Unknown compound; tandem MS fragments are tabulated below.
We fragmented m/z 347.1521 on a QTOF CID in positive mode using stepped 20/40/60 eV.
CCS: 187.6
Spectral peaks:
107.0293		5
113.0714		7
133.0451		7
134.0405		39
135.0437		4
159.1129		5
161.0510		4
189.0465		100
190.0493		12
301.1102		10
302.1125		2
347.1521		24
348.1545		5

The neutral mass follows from [M+H]+ as 347.1521 - 1.0073 = 346.1448 Da.
Candidates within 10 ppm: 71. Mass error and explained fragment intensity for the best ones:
C9H21ClF2N8O2 +1.2 ppm, 63%
C17H19FN4O3 +2.0 ppm, 94%
C10H27N4O5PS +2.4 ppm, 71%
C9H23FN6O5S +3.9 ppm, 67%
The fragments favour C17H19FN4O3 (+2.0 ppm; RDBE 10).
The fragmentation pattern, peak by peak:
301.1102 C15H14FN4O2+, loss of ethanol (C2H6O)
189.0465 C10H6FN2O+, loss of C7H14N2O2
161.0510 C9H6FN2+, loss of C8H14N2O3
159.1129 C7H15N2O2+, loss of C10H5FN2O
113.0714 C5H9N2O+, loss of C12H11FN2O2
Proposed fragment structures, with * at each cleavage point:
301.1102 *C(=O)N1CCN(C(=O)c2cc(-c3ccc(F)cc3)[nH]n2)CC1
189.0465 *C(=O)c1cc(-c2ccc(F)cc2)[nH]n1
161.0510 *c1cc(-c2ccc(F)cc2)[nH]n1
159.1129 *N1CCN(C(=O)OCC)CC1
The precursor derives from ethyl 4-[5-(4-fluorophenyl)-1H-pyrazole-3-carbonyl]piperazine-1-carboxylate (C17H19FN4O3), SMILES CCOC(=O)N1CCN(C(=O)c2cc(-c3ccc(F)cc3)[nH]n2)CC1.
